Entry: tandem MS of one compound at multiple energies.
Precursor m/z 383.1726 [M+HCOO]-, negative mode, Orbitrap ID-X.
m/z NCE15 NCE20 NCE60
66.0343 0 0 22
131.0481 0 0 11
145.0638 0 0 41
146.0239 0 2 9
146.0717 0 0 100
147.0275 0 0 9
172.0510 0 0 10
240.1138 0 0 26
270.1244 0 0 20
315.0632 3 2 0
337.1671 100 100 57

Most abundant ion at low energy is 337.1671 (C19H21N4O2-); at high energy it is 146.0717 (C8H8N3-).
FORMULA	C19H22N4O2
SMILES	Cc1nc2ccc(NC(=O)CC3(n4cccc4)CCOCC3)cc2[nH]1
